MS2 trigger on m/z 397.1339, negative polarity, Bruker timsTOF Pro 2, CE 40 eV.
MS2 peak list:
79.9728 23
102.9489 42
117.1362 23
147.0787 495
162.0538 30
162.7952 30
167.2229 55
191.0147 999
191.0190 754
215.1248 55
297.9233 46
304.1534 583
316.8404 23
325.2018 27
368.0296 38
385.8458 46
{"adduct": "[M-H]-", "formula": "C20H22N4O3S", "groups": "methoxy; sulfonamide; benzene ring; pyrrolidine", "smiles": "COC1CC(c2nc(C3CC3)n[nH]2)N(S(=O)(=O)c2cccc3ccccc23)C1"}
